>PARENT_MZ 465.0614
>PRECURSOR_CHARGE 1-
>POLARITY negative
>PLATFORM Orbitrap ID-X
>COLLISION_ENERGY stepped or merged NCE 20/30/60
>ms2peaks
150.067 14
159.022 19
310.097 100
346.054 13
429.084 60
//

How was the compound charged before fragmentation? [M+Cl]-. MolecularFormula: C15H22N6O3S3. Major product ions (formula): 429.084 C15H21N6O3S3-. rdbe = 8. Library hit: 1-[(1-ETHYL-1H-IMIDAZOL-4-YL)SULFONYL]-N-[5-(ETHYLSULFANYL)-1,3,4-THIADIAZOL-2-YL]PIPERIDINE-4-CARBOXAMIDE. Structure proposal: CCSc1nnc(NC(=O)C2CCN(S(=O)(=O)c3cn(CC)cn3)CC2)s1.
